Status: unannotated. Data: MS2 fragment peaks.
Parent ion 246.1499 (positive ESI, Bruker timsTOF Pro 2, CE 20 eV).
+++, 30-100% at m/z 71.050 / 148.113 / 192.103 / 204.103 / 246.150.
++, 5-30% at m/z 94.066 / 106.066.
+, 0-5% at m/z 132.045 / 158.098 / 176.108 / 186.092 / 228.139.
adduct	[M+H]+
precursor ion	C15H20NO2+
fragments	204.103 C12H14NO2+, 148.113 C10H14N+, 71.050 C4H7O+
formula	C15H19NO2
smiles	C=CCCc1ccccc1NC(=O)C1CCCO1
